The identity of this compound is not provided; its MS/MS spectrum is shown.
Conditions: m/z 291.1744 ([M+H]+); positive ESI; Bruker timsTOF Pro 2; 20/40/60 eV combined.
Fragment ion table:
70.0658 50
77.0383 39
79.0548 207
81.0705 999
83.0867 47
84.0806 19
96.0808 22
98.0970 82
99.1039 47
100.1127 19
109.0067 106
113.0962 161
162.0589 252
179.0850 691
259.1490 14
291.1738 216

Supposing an [M+H]+ ion, M works out to 291.1744 - 1.0073 = 290.1671 Da.
Accurate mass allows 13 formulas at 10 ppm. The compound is C13H26N2O3S (+2.4 ppm, 2 rings plus double bonds).
Fragment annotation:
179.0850 C6H15N2O2S+, loss of C7H12O
162.0589 C6H12NO2S+, loss of C7H15NO
113.0962 C7H13O+, loss of C6H14N2O2S
81.0705 C6H9+, loss of C7H18N2O3S
79.0548 C6H7+, loss of C7H20N2O3S
Likely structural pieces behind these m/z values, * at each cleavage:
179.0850 *NS(=O)(=O)N1CCCCCC1
162.0589 *S(=O)(=O)N1CCCCCC1
113.0962 *C1CCC(OC)CC1
81.0705 *C1CCC(*)CC1
Best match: N-(4-methoxycyclohexyl)azepane-1-sulfonamide (C13H26N2O3S), SMILES COC1CCC(NS(=O)(=O)N2CCCCCC2)CC1
